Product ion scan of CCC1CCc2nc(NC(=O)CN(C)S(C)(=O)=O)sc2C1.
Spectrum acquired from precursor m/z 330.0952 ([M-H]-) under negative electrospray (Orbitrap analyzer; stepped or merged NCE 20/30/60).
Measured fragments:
mz,intensity,formula
41.9981,18,CNO-
63.9620,9,O2S-
78.9854,13,CH3O2S-
112.0512,29,
148.0069,15,C4H6NO3S-
166.0690,2,C9H12NS-
181.0799,5,C9H13N2S-
250.1016,2,C12H16N3OS-
252.1170,100,C12H18N3OS-
330.0950,53,C13H20N3O3S2-
